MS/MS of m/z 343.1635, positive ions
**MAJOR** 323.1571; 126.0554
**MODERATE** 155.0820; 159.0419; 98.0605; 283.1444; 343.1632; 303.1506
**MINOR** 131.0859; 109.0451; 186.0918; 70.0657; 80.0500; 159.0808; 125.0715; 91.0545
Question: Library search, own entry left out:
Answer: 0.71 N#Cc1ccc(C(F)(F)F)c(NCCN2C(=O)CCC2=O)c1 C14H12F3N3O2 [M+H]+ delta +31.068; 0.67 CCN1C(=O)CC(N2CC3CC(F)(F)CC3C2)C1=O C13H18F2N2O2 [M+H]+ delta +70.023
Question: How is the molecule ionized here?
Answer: [M+H]+
Question: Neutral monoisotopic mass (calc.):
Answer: 342.1555
Question: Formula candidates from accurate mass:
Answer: C17H21F3N2O2 (+2.1 ppm), C15H32ClO2PS (+3.8 ppm), C13H28FN2O3PS (+5.8 ppm), C15H29F2O2PS (-9.3 ppm); 57 CHNOPSFCl formulas within 10 ppm
Question: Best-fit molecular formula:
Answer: C17H21F3N2O2
Question: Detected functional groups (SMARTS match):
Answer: amide, lactam, benzene ring, trifluoromethyl
Question: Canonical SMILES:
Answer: CC(C)(CNC(=O)C1CCNC(=O)C1)c1ccc(C(F)(F)F)cc1
Question: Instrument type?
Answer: Bruker timsTOF Pro 2
Question: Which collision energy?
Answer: stepped 20/40/60 eV
Question: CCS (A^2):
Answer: 171.1
